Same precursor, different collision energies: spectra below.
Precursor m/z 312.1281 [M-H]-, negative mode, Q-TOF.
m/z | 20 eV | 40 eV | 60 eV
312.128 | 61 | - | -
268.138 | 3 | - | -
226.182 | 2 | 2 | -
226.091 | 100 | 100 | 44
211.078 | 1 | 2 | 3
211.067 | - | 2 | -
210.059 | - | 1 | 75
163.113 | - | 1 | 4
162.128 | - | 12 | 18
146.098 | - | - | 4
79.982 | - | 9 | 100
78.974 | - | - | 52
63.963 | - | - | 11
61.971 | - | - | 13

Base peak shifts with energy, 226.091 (C11H16NO2S-) first, then 79.982 (H2NO2S-) at the top of the ramp.
fragments: 226.091 C11H16NO2S-, 210.059 C10H12NO2S-, 79.982 H2NO2S-, 78.974 HNO2S-, 63.963 O2S-, 61.971 NOS-
formula: C15H23NO4S
smiles: c1cc(C(C)(C)C)cc(S(=O)(=O)NCCCC(=O)O)c1C
